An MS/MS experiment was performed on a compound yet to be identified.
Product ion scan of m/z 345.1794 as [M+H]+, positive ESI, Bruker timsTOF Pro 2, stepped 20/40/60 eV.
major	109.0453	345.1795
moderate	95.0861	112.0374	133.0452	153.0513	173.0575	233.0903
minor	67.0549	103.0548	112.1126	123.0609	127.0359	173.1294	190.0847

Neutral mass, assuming [M+H]+: 345.1794 - 1.0073 = 344.1721 Da.
51 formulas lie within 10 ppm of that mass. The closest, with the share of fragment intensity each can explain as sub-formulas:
C12H21FN8O3 +0.2 ppm, 80%
C17H23F3N2O2 +2.8 ppm, 100%
C17H26F2N2OS -3.7 ppm, 91%
C16H25FN2O5 -7.6 ppm, 87%
Alternative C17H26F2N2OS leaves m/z 112.0374 unexplained; C17H23F3N2O2 annotates it as C3H5F3N+.
Of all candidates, C17H23F3N2O2 explains the product ions best (+2.8 ppm, RDBE 6).
Fragment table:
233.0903 C10H12F3N2O+, loss of C7H12O
173.1294 C8H17N2O2+, loss of C9H7F3
173.0575 C9H8F3+, loss of C8H16N2O2
153.0513 C9H7F2+, loss of C8H17FN2O2
133.0452 C9H6F+, loss of C8H18F2N2O2
112.1126 C7H14N+, loss of C10H10F3NO2
112.0374 C3H5F3N+, loss of C14H19NO2
95.0861 C7H11+, loss of C10H13F3N2O2
Structural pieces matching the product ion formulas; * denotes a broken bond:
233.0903 *NC(=O)NC(C)(c1ccccc1)C(F)(F)F
173.1294 *NC(=O)NC1CCC(CO)CC1
173.0575 *C(C)(c1ccccc1)C(F)(F)F
112.1126 *CC1CCC(N*)CC1
Taken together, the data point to 3-[(1r,4r)-4-(hydroxymethyl)cyclohexyl]-1-(1,1,1-trifluoro-2-phenylpropan-2-yl)urea (C17H23F3N2O2; CC(NC(=O)NC1CCC(CO)CC1)(c1ccccc1)C(F)(F)F).
